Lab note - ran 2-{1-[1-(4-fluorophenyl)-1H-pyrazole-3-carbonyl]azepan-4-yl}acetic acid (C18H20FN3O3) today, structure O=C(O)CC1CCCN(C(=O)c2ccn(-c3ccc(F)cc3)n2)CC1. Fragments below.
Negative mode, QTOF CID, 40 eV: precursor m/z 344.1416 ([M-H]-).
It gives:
m/z 161.0520 | height 1.000; m/z 161.0459 | height 0.133; m/z 134.0398 | height 0.082; m/z 110.0407 | height 0.265
CCS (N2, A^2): 191.8
